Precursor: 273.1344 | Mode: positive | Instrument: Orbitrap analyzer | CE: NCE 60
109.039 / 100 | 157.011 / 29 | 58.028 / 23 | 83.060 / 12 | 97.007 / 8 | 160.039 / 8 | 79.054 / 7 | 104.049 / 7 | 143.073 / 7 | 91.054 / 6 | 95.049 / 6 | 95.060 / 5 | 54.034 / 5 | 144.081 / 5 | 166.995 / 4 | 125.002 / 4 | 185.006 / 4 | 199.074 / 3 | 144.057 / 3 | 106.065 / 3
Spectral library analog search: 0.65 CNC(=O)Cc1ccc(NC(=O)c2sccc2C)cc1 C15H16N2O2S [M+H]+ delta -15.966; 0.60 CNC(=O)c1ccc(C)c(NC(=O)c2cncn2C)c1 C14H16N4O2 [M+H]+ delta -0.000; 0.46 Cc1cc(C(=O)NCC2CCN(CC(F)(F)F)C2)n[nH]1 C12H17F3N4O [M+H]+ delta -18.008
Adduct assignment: [M+H]+
So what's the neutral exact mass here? 272.1273
MolecularFormula: C14H16N4O2
Functional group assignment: amide, benzene ring, pyrazole
Putative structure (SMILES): c1cc(C)c(NC(=O)c2ccnn2C)cc1C(=O)NC
